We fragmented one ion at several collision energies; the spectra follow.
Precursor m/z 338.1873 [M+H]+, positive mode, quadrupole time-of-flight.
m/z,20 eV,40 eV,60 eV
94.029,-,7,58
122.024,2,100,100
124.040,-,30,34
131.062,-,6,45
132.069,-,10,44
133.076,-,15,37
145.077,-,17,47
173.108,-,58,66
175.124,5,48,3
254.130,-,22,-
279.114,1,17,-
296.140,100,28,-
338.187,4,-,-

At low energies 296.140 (C17H18N3O2+) dominates the spectrum; 122.024 (C6H4NO2+) does so at high energies.
1. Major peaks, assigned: 296.140 C17H18N3O2+; 279.114 C17H15N2O2+; 254.130 C15H16N3O+; 175.124 C11H15N2+; 173.108 C11H13N2+; 145.077 C9H9N2+; 133.076 C8H9N2+; 132.069 C8H8N2+
2. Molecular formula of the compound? C20H23N3O2
3. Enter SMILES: CC(C)Oc1ccc(C(=O)N2CCN(C3CC3)c3ccccc32)cn1
4. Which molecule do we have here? 1-cyclopropyl-4-[6-(propan-2-yloxy)pyridine-3-carbonyl]-1,2,3,4-tetrahydroquinoxaline
